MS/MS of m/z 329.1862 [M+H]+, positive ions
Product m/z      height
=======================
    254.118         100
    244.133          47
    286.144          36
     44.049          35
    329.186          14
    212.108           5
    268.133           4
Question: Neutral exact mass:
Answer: 328.1787
Question: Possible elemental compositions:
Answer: C19H24N2O3 (+0.7 ppm), C16H28ClF3O (+2.6 ppm), C16H25FN2O4 (-2.8 ppm); 20 CHNOPSFCl formulas within 5 ppm
Question: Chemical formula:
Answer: C19H24N2O3
Question: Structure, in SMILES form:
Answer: COCCc1ccc(Oc2ccc(NC(=O)CC(C)N)cc2)cc1
Question: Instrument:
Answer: Orbitrap ID-X
Question: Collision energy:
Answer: NCE 20
